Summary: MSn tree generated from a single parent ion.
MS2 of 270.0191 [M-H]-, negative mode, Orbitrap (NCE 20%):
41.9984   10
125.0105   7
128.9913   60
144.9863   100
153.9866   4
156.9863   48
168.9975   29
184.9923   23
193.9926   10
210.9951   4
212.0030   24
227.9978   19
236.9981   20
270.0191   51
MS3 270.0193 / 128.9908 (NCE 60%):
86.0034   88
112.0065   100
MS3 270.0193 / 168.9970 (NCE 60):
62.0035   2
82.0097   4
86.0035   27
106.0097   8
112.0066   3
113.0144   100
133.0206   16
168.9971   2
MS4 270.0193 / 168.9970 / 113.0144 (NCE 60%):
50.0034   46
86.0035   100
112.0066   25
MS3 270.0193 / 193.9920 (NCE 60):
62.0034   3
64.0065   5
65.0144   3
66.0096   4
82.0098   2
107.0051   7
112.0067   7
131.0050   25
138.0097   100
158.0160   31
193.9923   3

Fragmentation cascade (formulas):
C9H6ClFN5O2-, minus C3H3N5O2 gives C6H3ClF-
C9H6ClFN5O2-, minus C2H3N3O2 gives C7H3ClFN2-, minus ClFH2 gives C7HN2-
C9H6ClFN5O2-, minus CH4N2O2 gives C8H2ClFN3-
1. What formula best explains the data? C9H7ClFN5O2
2. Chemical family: Halobenzenes
3. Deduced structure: c1c(N=C(NO)c2nonc2N)ccc(F)c1Cl
